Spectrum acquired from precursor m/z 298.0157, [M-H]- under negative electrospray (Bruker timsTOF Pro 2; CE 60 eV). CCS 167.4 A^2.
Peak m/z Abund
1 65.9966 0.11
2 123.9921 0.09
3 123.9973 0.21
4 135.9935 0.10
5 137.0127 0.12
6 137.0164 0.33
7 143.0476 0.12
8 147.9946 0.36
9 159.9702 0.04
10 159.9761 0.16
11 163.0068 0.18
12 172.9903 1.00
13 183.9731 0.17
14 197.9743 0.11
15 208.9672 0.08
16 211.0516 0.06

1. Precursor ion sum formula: C12H10Cl2N3O2-
2. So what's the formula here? C12H11Cl2N3O2
3. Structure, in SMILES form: CC(O)C(=O)Nc1cnn(-c2ccc(Cl)cc2Cl)c1
